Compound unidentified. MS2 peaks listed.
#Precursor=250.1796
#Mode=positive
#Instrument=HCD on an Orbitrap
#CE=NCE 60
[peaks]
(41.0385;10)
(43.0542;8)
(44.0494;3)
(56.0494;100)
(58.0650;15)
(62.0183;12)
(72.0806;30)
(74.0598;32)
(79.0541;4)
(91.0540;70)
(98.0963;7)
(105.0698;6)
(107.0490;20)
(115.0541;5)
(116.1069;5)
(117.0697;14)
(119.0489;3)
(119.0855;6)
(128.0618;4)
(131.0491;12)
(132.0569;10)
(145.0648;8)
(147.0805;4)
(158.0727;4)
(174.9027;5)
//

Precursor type [M+H]+; M(neutral) = 250.1796 - 1.0073 = 249.1723 Da.
Within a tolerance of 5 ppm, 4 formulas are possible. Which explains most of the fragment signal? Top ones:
C10H24ClN5 +1.2 ppm, 49%
C15H23NO2 -2.2 ppm, 88%
C8H20FN7O +4.0 ppm, 68%
C8H23N7S -5.0 ppm, 47%
C15H23NO2 (-2.2 ppm, RDBE 5) gives the best fit to the product ions.
Fragment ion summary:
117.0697 C9H9+, loss of C6H15NO2
107.0490 C7H7O+, loss of C8H17NO
91.0540 C7H7+, loss of C8H17NO2; benzyl/tropylium
74.0598 C3H8NO+, loss of C12H16O
72.0806 C4H10N+, loss of C11H14O2
58.0650 C3H8N+, loss of C12H16O2
56.0494 C3H6N+, loss of C12H18O2
The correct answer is Alprenolol, C15H23NO2, SMILES C=CCc1ccccc1OCC(O)CNC(C)C.
Ontology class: Benzenoids / Phenol ethers
